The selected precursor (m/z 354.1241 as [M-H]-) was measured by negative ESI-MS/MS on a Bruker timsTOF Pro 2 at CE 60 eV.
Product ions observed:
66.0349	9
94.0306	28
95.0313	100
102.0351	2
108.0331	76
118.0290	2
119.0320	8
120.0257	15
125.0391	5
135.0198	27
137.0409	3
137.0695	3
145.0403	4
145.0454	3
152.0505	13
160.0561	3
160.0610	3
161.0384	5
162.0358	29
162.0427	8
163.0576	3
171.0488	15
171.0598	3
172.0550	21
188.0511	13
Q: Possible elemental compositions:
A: C19H18FN3O3 (-5.2 ppm), C20H22NO3P (-6.6 ppm), C15H19F2N5OS (+10.0 ppm); 75 CHNOPSFCl formulas within 10 ppm
Q: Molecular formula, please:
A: C19H18FN3O3
Q: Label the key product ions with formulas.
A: 172.0550 C11H7FN-; 160.0610 C9H8N2O-; 66.0349 C4H4N-
Q: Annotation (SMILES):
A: CCn1cc(NC(=O)CCc2ncc(-c3ccc(F)cc3)o2)ccc1=O
